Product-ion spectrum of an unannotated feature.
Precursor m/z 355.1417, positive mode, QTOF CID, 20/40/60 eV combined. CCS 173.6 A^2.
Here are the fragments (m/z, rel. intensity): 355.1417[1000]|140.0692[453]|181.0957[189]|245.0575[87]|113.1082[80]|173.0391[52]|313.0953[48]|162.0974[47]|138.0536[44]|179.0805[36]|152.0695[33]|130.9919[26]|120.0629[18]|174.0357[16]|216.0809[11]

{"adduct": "[M+H]+", "precursor_ion": "C13H22F3N4O2S+", "formula": "C13H21F3N4O2S", "smiles": "c1(S(=O)(=O)N2CCN(C(C)C(F)(F)F)CC2)cn(C(C)C)cn1"}
